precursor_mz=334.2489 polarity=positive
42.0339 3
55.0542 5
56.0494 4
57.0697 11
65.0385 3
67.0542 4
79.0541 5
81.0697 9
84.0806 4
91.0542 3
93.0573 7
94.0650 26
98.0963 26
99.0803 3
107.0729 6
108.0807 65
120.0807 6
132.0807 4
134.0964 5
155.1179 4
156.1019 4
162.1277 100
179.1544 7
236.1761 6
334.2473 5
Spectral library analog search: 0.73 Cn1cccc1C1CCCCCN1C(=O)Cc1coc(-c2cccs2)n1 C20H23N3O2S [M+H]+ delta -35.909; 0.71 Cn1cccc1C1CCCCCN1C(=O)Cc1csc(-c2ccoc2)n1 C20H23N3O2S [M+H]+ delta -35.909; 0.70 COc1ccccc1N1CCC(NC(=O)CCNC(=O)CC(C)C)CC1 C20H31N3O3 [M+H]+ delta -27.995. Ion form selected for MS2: [M+H]+. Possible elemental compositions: C19H31N3O2 (0.0 ppm), C14H32ClN7 (+2.6 ppm), C12H28FN9O (+4.6 ppm); 6 CHNOPSFCl formulas within 5 ppm. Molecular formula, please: C19H31N3O2. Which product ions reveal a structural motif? 57.0697 = butyl cation. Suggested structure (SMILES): Cn1cccc1C1CCCCCN1C(=O)CNC(=O)CC(C)(C)C. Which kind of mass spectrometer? Orbitrap ID-X, MSn scans merged into one pseudo-MS2. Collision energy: merged NCE 15/20/30/40/60.
